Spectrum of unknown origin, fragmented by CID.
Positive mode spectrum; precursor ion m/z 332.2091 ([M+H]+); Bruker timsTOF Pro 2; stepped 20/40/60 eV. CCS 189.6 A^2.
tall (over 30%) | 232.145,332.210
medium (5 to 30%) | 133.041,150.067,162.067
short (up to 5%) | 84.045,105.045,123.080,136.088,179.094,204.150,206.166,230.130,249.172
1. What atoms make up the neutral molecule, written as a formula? C17H25N5O2
2. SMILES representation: Cc1cc(NC(=O)NC2CNC(=O)C2)cnc1N1CCCCC1C
